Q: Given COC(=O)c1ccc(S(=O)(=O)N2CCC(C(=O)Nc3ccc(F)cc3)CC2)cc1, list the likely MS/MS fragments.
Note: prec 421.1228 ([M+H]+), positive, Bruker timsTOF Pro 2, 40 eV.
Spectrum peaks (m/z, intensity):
>30%: [199.006; 135.044; 228.033; 163.051]
5-30%: [282.080; 82.065; 103.018; 201.005]
